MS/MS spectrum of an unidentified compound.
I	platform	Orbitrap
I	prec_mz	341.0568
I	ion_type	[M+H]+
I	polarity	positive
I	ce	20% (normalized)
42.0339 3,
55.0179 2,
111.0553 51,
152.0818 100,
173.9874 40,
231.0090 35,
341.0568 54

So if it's [M+H]+, the molecule itself is 341.0568 - 1.0073 = 340.0495 Da.
Entry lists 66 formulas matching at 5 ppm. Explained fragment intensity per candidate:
C14H14Cl2N4O2 +0.4 ppm, 100%
C9H11ClF2N6O4 -0.9 ppm, 100%
C13H14ClN4O3P +0.9 ppm, 100%
C9H13FN4O7S +1.8 ppm, 100%
C10H9FN8O3S -2.1 ppm, 100%
Result: C14H14Cl2N4O2 (+0.4 ppm, RDBE 9). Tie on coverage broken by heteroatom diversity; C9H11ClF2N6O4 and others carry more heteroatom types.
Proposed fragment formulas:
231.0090 C9H9Cl2N2O+, loss of C5H6N2O
173.9874 C7H6Cl2N+, loss of C7H9N3O2
152.0818 C7H10N3O+, loss of C7H5Cl2NO
111.0553 C5H7N2O+, loss of C9H8Cl2N2O
Fragment-to-structure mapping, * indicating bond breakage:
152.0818 *CN1CC(c2nc(C)no2)C1
Formula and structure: C14H14Cl2N4O2; Cc1noc(C2CN(CC(=O)Nc3ccc(Cl)c(Cl)c3)C2)n1
